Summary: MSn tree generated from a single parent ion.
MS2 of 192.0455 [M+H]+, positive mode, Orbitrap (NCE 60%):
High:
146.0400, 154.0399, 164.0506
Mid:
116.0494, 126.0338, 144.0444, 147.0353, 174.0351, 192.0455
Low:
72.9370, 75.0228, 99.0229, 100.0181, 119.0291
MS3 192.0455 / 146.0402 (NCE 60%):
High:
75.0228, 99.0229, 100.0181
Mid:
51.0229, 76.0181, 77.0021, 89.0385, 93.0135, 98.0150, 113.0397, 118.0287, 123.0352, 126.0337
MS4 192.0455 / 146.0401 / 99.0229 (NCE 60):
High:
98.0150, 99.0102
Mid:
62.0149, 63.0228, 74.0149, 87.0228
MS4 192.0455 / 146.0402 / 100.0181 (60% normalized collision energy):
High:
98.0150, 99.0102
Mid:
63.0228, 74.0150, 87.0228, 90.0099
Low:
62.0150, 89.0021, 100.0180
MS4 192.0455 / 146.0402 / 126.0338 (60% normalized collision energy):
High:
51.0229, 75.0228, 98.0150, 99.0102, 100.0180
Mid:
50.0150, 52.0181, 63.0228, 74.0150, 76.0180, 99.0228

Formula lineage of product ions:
C10H7FNO2+, minus CH2O2 gives C9H5FN+, minus CH2FN gives C8H3+
C10H7FNO2+, minus CH2O2 gives C9H5FN+, minus C2H3F gives C7H2N+
C10H7FNO2+, minus CH2O2 gives C9H5FN+, minus FH gives C9H4N+
- What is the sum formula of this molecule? C10H6FNO2
- Structure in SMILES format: O=C(O)c1cc(F)cc2cccnc12
- Which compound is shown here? 6-Fluoroquinoline-8-carboxylic acid
